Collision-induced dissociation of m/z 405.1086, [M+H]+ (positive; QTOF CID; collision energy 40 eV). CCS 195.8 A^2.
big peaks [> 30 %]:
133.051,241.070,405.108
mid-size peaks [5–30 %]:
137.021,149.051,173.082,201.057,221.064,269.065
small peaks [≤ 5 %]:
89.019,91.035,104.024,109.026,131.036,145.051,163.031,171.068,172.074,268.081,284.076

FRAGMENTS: 269.065 C11H8F3N4O+, 241.070 C10H8F3N4+, 221.064 C10H7F2N4+, 149.051 C8H6FN2+, 133.051 C6H5N4+
FORMULA: C18H12F4N6O
RDBE: 14
GROUPS: aniline nitrogen; nitrile; benzene ring; pyrrolidine; pyrimidine; trifluoromethyl; aryl fluoride
SMILES: N#Cc1nccc(N2CCC(c3nc(-c4ccc(F)cc4)no3)(C(F)(F)F)C2)n1
